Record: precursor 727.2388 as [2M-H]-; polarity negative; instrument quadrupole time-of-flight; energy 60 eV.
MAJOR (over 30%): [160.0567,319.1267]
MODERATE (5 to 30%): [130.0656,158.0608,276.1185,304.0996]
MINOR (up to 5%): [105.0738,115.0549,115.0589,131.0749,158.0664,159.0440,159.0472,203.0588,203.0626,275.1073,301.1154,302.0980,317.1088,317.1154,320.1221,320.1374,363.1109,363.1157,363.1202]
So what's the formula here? C21H17FN2O3
Main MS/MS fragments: 160.0567 C10H7FN-; 158.0608 C10H8NO-; 130.0656 C9H8N-
Report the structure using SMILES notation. O=C(NC1(C(=O)O)Cc2ccccc2C1)c1cc(C)nc2cc(F)ccc12
